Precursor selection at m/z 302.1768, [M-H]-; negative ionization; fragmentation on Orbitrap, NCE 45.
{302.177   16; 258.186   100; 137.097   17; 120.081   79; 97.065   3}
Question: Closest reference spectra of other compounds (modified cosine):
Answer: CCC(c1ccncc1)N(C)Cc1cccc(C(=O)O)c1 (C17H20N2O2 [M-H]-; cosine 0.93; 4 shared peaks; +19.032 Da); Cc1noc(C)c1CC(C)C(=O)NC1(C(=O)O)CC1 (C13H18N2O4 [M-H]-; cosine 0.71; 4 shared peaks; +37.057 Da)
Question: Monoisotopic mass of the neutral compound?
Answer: 303.1834
Question: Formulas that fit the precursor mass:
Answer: C11H25N7OS (-0.2 ppm), C15H26FNO4 (-1.7 ppm), C18H25NO3 (+2.1 ppm), C16H27F2NS (+2.8 ppm); 6 CHNOPSFCl formulas within 5 ppm
Question: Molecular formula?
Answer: C18H25NO3
Question: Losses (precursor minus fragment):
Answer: CO2 (carbon dioxide) to 258.186
Question: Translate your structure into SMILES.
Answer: Cc1ccc(NC(=O)C2CCC(C)(C(=O)O)C2(C)C)cc1C
